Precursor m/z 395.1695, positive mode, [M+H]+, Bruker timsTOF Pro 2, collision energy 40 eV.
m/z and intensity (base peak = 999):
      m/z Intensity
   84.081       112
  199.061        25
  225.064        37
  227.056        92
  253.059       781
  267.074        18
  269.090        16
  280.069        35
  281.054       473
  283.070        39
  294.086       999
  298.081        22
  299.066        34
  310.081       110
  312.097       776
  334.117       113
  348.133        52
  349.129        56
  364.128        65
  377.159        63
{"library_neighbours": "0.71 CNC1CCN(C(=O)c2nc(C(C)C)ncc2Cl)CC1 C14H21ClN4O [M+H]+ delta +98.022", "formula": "C19H21F3N4O2", "fragments": "334.117 C17H15F3N3O+, 312.097 C14H13F3N3O2+, 294.086 C14H11F3N3O+, 281.054 C13H8F3N2O2+, 253.059 C12H8F3N2O+", "smiles": "Cc1cc(=O)c(C(=O)N(C)C2CCNCC2)nn1-c1cccc(C(F)(F)F)c1"}
